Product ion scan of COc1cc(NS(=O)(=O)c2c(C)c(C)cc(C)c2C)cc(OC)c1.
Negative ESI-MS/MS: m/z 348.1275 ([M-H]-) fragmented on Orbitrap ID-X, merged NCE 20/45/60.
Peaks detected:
63.9618:6[O2S-] 151.0630:41[C8H9NO2-] 254.1178:15 348.1274:100[C18H22NO4S-]
